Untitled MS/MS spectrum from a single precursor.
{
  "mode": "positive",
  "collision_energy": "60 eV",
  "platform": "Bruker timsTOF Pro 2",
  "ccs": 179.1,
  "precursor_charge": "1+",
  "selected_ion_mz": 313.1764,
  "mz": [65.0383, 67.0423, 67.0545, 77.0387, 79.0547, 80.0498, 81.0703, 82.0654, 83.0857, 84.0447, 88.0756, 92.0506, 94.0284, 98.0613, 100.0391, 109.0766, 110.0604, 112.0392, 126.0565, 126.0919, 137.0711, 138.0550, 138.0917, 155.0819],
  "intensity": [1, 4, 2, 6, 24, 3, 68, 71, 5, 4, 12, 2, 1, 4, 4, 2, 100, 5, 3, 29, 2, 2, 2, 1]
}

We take [M+H]+, so the intact neutral weighs 313.1764 - 1.0073 = 312.1691 Da.
Mass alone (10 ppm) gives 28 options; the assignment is C15H24N2O5, error +1.9 ppm, RDBE 5.
Peak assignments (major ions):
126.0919 C7H12NO+, loss of C8H13NO4
110.0604 C6H8NO+, loss of C9H17NO4
82.0654 C5H8N+, loss of C10H17NO5
81.0703 C6H9+, loss of C9H16N2O5
79.0547 C6H7+, loss of C9H18N2O5
For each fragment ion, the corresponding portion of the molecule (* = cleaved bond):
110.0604 *CCN1CC(*)CC1=O
81.0703 *C1CCC(*)CC1
79.0547 *C1CCC(*)CC1
Our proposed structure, COCCN1CC(C(=O)NC2CCC(C(=O)O)CC2)CC1=O, matches the formula C15H24N2O5.
Note: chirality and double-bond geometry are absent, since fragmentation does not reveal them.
